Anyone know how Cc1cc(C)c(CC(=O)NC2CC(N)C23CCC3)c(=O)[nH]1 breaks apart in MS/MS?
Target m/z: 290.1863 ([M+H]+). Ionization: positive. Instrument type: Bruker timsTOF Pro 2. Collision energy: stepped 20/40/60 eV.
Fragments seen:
+++ [above 30% of base peak]: 136.076 [C8H10NO+]	164.071 [C9H10NO2+] | ++ [5-30%]: 93.060	108.081 [C7H10N+]	110.097 [C7H12N+]	127.123 [C7H15N2+]	290.187 [C16H24N3O2+] | + [below 5%]: 91.055 [C7H7+]
